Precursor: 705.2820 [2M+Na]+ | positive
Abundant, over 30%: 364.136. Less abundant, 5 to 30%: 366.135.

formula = C17H24FNO3S
instrument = Bruker timsTOF Pro 2
collision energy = 40 eV
ccs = 265.2
